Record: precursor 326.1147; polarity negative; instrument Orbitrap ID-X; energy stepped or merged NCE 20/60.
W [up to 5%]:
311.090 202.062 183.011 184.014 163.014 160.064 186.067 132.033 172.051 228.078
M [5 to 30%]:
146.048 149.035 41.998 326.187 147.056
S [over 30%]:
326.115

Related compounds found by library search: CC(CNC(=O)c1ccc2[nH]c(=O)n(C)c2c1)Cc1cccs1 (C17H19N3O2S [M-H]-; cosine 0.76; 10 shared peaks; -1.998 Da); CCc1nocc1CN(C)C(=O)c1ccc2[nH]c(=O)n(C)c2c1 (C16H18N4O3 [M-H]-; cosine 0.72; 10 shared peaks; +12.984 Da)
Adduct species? [M-H]-
Elemental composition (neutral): C17H17N3O4
Which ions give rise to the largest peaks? 147.056 C8H7N2O-; 146.048 C8H6N2O-; 41.998 CNO-
Note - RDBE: 11
Structure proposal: Cn1c(=O)[nH]c2ccc(C(=O)N3CCOC(c4ccco4)C3)cc21
